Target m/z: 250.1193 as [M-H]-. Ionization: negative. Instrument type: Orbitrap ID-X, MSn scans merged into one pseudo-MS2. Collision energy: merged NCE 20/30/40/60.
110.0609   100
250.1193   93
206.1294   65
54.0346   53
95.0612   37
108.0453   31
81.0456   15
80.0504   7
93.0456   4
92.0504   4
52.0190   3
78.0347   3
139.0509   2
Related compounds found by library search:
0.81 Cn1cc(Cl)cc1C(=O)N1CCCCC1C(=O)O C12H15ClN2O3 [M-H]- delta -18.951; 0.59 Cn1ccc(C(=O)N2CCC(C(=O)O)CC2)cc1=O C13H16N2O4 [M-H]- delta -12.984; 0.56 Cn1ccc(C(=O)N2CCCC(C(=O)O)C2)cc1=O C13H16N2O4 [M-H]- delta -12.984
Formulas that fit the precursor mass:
C10H19F2N3S (-0.8 ppm), C12H17N3O3 (-1.7 ppm), C7H18ClN7O (+1.8 ppm)
Give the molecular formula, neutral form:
C12H17N3O3
Annotated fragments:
206.1294 C11H16N3O-; 110.0609 C6H8NO-; 54.0346 C3H4N-
Unsaturation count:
6
2D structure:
Cc1cc(C(=O)N2CCCCC2C(=O)O)n(C)n1
